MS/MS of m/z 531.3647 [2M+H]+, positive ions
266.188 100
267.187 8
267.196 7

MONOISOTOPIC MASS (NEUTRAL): 265.1790. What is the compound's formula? C14H23N3O2. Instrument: Bruker timsTOF Pro 2. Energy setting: 20 eV. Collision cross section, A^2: 248.1.
